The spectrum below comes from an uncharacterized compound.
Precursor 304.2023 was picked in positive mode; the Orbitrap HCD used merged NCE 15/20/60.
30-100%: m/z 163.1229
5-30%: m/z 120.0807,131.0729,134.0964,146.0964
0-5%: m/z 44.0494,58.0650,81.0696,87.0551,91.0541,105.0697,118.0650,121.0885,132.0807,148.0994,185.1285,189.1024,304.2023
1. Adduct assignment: [M+H]+
2. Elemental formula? C17H25N3O2
3. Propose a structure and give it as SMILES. CN1CCN(C(=O)NC2CCC(O)CC2)Cc2ccccc21
